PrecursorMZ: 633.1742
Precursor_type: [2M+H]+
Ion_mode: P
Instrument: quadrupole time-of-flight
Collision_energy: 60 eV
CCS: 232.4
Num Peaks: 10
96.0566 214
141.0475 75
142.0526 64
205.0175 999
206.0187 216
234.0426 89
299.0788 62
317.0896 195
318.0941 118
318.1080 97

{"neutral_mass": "316.0839", "formula": "C14H13ClN6O", "smiles": "Cn1cnnc1CNC(=O)c1ccn(-c2ccccc2Cl)n1"}
